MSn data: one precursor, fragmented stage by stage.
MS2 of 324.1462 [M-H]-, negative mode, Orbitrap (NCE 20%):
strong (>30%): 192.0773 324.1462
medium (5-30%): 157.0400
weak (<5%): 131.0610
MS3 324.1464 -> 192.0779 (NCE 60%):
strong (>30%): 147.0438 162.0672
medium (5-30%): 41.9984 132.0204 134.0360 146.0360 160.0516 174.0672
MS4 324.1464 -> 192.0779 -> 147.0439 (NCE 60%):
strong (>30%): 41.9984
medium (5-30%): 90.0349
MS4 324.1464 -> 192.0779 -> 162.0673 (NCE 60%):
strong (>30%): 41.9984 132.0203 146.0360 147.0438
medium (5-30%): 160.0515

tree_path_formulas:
C17H18N5O2- -(C8H8N2)-> C9H10N3O2- -(C2H5O)-> C7H5N3O-
C17H18N5O2- -(C8H8N2)-> C9H10N3O2- -(CH2O)-> C8H8N3O-
What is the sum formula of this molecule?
C17H19N5O2
Please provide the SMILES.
O=C(Cc1ccc2cn[nH]c2c1)Nc1cc(C2CCOCC2)[nH]n1
